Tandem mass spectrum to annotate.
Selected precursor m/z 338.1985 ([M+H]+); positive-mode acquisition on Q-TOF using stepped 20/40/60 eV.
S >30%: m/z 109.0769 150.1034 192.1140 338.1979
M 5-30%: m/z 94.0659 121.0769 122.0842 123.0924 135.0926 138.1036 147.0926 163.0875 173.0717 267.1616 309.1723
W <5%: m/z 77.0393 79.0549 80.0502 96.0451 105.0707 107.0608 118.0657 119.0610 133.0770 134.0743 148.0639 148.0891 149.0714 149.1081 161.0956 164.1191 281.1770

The [M+H]+ assignment implies a neutral mass of 338.1985 - 1.0073 = 337.1912 Da.
The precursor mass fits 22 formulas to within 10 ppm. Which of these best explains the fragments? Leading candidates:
C16H24FN5O2 -0.5 ppm, 98%
C17H28N3O2P -2.0 ppm, 97%
C19H23N5O +2.9 ppm, 100%
C16H27N5OS -7.1 ppm, 92%
Going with C19H23N5O here - most fragments fit it, +2.9 ppm off, RDBE 11.
Annotated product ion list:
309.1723 C18H21N4O+, loss of CH3N
173.0717 C10H9N2O+, loss of C9H15N3
150.1034 C8H12N3+, loss of C11H12N2O
138.1036 C7H12N3+, loss of C12H12N2O
135.0926 C8H11N2+, loss of C11H13N3O
123.0924 C7H11N2+, loss of C12H13N3O
122.0842 C7H10N2+, loss of C12H14N3O
121.0769 C7H9N2+, loss of C12H15N3O
109.0769 C6H9N2+, loss of C13H15N3O
Possible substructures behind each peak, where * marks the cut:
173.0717 *c1nc(-c2ccc(CC)cc2)no1
138.1036 *NCC(*)c1cnn(C)c1C
123.0924 *CC(*)c1cnn(C)c1C
122.0842 *CC(*)c1cnn(C)c1C
The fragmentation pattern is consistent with CCc1ccc(-c2noc(C3CNCC3c3cnn(C)c3C)n2)cc1, formula C19H23N5O.
